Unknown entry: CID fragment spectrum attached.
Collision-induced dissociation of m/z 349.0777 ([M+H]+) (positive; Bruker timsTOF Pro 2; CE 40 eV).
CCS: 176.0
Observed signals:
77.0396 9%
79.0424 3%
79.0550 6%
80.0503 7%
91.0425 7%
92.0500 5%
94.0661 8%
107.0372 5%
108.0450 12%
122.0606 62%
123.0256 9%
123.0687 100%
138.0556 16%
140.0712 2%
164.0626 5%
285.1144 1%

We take [M+H]+, so the intact neutral weighs 349.0777 - 1.0073 = 348.0704 Da.
Taking C15H13FN4O3S from the 115 candidates at 10 ppm (+3.4 ppm error, RDBE 11).
How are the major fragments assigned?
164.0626 C8H7FN3+, loss of C7H7NO3S
122.0606 C7H8NO+, loss of C8H6FN3O2S
92.0500 C6H6N+, loss of C9H8FN3O3S
Proposed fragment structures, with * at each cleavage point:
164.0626 *c1nnc(-c2ccccc2F)[nH]1
122.0606 *Cc1cccc(OC)n1
92.0500 *Cc1cccc(*)n1
Answer: C15H13FN4O3S, COc1cccc(CS(=O)(=O)c2nnc(-c3ccccc3F)[nH]2)n1
